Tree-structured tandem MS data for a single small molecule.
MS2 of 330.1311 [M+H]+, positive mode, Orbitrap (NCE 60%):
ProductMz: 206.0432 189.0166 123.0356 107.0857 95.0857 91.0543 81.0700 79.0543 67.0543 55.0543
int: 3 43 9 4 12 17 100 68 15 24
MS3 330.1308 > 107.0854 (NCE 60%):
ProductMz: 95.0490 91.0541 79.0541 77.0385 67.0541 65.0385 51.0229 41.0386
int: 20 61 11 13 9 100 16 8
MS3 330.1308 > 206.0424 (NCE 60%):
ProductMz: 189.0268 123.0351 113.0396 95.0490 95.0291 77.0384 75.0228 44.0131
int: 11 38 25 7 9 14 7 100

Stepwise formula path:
C16H19F3NO3+ -(C8H8F3NO3)-> C8H11+
C16H19F3NO3+ -(C8H12O)-> C8H7F3NO2+
Q: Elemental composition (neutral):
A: C16H18F3NO3
Q: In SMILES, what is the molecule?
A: C1COCCC12CCC2NC(=O)c1cccc(OC(F)(F)F)c1
